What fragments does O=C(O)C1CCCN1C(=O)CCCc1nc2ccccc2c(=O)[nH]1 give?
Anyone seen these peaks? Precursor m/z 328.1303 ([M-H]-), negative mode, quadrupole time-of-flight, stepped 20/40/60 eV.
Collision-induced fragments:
114.0562 <46> = C5H8NO2-
159.0564 <94> = C9H7N2O-
171.0565 <18> = C10H7N2O-
185.0721 <6> = C11H9N2O-
213.0672 <100> = C12H9N2O2-
284.1399 <9> = C16H18N3O2-
328.1296 <67> = C17H18N3O4-
